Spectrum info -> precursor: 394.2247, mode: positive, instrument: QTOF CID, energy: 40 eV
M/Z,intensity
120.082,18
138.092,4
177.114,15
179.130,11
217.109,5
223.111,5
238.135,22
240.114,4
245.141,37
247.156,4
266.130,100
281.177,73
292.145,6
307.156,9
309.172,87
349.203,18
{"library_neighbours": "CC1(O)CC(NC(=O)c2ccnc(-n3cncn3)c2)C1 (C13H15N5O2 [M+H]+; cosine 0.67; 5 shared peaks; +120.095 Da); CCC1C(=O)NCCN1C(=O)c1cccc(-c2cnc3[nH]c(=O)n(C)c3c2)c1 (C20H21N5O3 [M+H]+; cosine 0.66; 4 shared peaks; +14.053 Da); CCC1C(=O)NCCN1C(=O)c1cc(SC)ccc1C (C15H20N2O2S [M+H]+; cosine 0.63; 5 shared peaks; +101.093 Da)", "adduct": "[M+H]+", "formula": "C22H27N5O2", "fragments": "349.203 C21H25N4O+, 309.172 C18H21N4O+, 281.177 C17H21N4+, 266.130 C16H16N3O+, 245.141 C13H17N4O+, 238.135 C15H16N3+, 177.114 C9H13N4+, 120.082 C8H10N+", "groups": "amide, primary amine, benzene ring, pyridine, piperazine", "smiles": "c1(C)ccccc1C(N)C(=O)Nc1ccc(N2CCN(C(=O)C3CC3)CC2)nc1"}
